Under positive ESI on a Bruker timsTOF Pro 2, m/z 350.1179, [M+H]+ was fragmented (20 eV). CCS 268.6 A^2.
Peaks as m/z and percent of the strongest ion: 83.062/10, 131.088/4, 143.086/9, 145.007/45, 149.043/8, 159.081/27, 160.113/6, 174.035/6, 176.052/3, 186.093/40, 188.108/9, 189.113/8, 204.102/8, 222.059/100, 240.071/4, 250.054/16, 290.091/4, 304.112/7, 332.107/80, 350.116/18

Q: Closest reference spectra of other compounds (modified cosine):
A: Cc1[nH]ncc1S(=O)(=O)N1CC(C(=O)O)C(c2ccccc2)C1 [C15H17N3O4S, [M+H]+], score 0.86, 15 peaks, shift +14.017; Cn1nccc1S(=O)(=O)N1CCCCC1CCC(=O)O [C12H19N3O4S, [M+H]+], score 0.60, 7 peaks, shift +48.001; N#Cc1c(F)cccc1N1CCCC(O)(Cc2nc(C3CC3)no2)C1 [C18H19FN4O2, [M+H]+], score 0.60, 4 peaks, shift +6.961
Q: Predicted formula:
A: C16H19N3O4S
Q: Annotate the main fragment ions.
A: 332.107 C16H18N3O3S+; 222.059 C11H12NO2S+; 145.007 C4H5N2O2S+
Q: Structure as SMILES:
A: Cc1cccc(C2CN(S(=O)(=O)c3cnn(C)c3)CC2C(=O)O)c1
Q: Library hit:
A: rac-(3R,4S)-1-[(1-methyl-1H-pyrazol-4-yl)sulfonyl]-4-(3-methylphenyl)pyrrolidine-3-carboxylic acid
